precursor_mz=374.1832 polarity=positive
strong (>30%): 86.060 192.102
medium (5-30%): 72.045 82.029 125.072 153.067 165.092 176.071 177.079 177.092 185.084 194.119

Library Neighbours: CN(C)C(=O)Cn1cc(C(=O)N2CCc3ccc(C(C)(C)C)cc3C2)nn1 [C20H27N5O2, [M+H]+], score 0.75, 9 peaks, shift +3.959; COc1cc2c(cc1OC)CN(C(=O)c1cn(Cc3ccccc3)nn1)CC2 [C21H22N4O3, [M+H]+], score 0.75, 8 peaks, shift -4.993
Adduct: [M+H]+
Formula: C18H23N5O4
Fragments: 192.102 C11H14NO2+, 165.092 C10H13O2+, 86.060 C4H8NO+
Rdbe: 10
Groups: amide, methoxy, benzene ring
Smiles: COc1cc2c(cc1OC)CN(C(=O)c1cn(CC(=O)N(C)C)nn1)CC2
Instrument: Bruker timsTOF Pro 2
Collision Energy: 40 eV
Ccs: 195.5
